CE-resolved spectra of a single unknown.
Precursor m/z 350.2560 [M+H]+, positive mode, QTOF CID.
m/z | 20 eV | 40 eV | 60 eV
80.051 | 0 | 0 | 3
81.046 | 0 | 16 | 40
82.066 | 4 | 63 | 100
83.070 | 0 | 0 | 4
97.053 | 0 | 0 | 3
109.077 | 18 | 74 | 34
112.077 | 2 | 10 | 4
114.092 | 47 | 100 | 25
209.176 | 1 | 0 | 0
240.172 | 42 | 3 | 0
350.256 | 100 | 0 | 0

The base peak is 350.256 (C18H32N5O2+) when the collision energy is low and 82.066 (C5H8N+) when it is high.
Q: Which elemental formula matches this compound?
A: C18H31N5O2
Q: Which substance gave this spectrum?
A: 1-[(1-ethyl-1H-pyrazol-4-yl)methyl]-4-[(2S,4S)-4-methoxy-1-methylpyrrolidine-2-carbonyl]-1,4-diazepane
Q: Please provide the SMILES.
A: CCn1cc(CN2CCCN(C(=O)C3CC(OC)CN3C)CC2)cn1
